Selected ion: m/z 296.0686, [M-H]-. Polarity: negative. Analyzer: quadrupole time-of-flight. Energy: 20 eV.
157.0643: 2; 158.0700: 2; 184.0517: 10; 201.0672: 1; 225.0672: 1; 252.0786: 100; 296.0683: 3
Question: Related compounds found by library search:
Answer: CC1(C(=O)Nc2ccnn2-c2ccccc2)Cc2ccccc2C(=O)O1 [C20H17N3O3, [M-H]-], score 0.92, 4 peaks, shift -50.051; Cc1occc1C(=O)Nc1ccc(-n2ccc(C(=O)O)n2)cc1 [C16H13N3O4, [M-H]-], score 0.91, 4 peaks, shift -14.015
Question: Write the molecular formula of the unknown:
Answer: C15H11N3O4
Question: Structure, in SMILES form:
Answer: n1(-c2ccc(NC(=O)c3ccoc3)cc2)ccc(C(=O)O)n1
